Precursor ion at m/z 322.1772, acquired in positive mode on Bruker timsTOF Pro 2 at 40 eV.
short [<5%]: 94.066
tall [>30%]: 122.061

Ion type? [M+H]+
Formula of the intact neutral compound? C16H23N3O4
Candidate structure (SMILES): N1(C2(C(=O)O)CCOC2)CCN(C(=O)c2ccc(C)n2C)CC1
Known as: 3-[4-(1,5-dimethyl-1H-pyrrole-2-carbonyl)piperazin-1-yl]oxolane-3-carboxylic acid
